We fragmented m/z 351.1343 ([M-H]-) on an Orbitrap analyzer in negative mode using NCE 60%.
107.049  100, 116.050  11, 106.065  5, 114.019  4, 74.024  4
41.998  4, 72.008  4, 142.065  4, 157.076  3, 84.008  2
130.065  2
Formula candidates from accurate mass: C18H22F2N2OS (-1.5 ppm), C21H21FN2S (+1.8 ppm), C20H20N2O4 (-2.1 ppm), C12H22ClFN6O3 (-2.9 ppm), C13H26ClN4O3P (-4.3 ppm); 38 CHNOPSFCl formulas within 5 ppm
Which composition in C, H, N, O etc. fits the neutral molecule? C20H20N2O4
Can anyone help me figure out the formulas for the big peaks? 142.065 C10H8N-, 116.050 C8H6N-, 114.019 C4H4NO3-, 107.049 C7H7O-, 106.065 C7H8N-, 74.024 C2H4NO2-, 72.008 C2H2NO2-, 41.998 CNO-
Indicative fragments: 74.024 = glycinate, 41.998 = cyanate
Rings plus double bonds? 12
What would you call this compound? 3-indol-3-yl-2-[2-(2-methylphenoxy)acetylamino]propanoic acid
Please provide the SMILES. Cc1ccccc1OCC(=O)NC(Cc1c[nH]c2ccccc12)C(=O)O
